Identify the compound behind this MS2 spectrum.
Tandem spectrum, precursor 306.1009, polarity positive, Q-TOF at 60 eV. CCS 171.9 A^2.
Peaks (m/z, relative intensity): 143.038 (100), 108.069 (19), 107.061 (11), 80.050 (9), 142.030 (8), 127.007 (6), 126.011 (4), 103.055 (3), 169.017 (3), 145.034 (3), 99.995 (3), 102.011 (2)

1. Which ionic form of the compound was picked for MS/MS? [M+H]+
2. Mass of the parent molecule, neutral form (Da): 305.0931
3. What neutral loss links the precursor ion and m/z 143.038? C9H9NO2
4. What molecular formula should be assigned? C15H16ClN3O2
5. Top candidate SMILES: Cc1nccc(NC(=O)NC(CO)c2ccccc2)c1Cl
6. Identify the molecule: 3-(3-chloro-2-methylpyridin-4-yl)-1-(2-hydroxy-1-phenylethyl)urea
